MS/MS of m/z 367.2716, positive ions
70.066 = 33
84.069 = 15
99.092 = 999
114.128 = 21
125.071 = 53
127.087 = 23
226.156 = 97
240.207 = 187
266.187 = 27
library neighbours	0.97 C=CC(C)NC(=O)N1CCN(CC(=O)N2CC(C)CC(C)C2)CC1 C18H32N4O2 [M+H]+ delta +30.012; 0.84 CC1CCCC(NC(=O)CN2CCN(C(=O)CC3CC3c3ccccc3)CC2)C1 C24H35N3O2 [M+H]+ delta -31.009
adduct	[M+H]+
candidate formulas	C16H35FN4O4 (+0.2 ppm), C18H39ClN2O3 (-1.6 ppm), C19H34N4O3 (+3.4 ppm), C19H37ClF2N2 (+8.2 ppm); 17 CHNOPSFCl formulas within 10 ppm
formula	C19H34N4O3
precursor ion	C19H35N4O3+
fragments	240.207 C13H26N3O+; 226.156 C11H20N3O2+; 125.071 C6H9N2O+; 99.092 C5H11N2+; 70.066 C4H8N+
smiles	CC1CC(C)CN(C(=O)CN2CCN(C(=O)NC3CCCOC3)CC2)C1
name	4-[2-(3,5-dimethylpiperidin-1-yl)-2-oxoethyl]-N-[(3R)-oxan-3-yl]piperazine-1-carboxamide
instrument	Bruker timsTOF Pro 2
collision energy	40 eV
